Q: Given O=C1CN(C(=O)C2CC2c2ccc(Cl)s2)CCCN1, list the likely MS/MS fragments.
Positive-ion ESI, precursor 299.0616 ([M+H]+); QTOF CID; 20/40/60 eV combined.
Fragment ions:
s > 30 %: 122.0189; 150.0138; 184.9827
m 5–30 %: 87.0924; 115.0870; 121.0111; 149.0061; 156.9876; 242.0407; 299.0622
w ≤ 5 %: 78.0470
CCS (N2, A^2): 167.7
